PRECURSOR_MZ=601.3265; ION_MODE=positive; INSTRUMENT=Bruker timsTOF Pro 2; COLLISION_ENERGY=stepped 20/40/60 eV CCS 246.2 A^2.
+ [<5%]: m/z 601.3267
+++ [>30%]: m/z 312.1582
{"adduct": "[2M+Na]+", "neutral_mass": "289.1678", "formula": "C17H23NO3", "fragments": "312.1582 C17H23NNaO3+", "rdbe": "7"}
